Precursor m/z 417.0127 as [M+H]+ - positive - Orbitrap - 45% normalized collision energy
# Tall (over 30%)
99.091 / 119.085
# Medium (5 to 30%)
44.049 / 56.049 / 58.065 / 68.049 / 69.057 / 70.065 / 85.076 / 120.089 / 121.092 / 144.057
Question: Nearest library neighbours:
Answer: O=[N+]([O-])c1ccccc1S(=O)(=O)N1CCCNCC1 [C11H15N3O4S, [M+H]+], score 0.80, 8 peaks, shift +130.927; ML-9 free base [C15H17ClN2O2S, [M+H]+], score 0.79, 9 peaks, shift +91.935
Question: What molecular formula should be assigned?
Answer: C15H17IN2O2S
Question: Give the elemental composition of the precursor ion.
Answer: C15H18IN2O2S+
Question: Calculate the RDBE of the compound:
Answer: 8
Question: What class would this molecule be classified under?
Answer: Naphthalene sulfonic acids and derivatives
Question: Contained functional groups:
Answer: secondary amine, sulfonamide, benzene ring
Question: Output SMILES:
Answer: C1CCN(S(=O)(=O)c2cccc3c(I)cccc23)CCN1
Question: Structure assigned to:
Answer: ML-7
